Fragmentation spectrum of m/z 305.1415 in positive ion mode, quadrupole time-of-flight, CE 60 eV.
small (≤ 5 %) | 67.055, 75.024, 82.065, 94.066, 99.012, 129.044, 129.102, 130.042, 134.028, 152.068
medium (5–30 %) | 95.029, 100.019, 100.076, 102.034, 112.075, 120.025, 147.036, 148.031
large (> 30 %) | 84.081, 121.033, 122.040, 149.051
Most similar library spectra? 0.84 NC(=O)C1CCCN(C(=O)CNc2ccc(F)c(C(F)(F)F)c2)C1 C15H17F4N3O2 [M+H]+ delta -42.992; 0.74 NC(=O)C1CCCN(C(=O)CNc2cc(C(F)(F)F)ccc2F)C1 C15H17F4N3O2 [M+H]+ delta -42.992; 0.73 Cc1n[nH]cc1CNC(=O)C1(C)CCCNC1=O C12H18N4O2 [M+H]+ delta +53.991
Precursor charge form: [M+H]+
Calc. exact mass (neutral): 304.1336
Candidate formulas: C15H17FN4O2 (+2.2 ppm), C14H22ClFN2O2 (-3.8 ppm), C18H16N4O (+6.0 ppm), C10H23F2N2O4P (-7.0 ppm), C11H23ClF2N2O3 (-7.6 ppm); 34 CHNOPSFCl formulas within 10 ppm
Candidate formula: C15H17FN4O2
Formula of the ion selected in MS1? C15H18FN4O2+
Give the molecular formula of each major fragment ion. 149.051 C8H6FN2+, 121.033 C7H4FN+, 84.081 C5H10N+
How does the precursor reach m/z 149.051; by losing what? C7H12N2O2
Groups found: amide, aniline nitrogen, nitrile, benzene ring, piperidine, aryl fluoride
Best-matching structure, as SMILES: N#Cc1cc(NCC(=O)N2CCCC(C(N)=O)C2)ccc1F
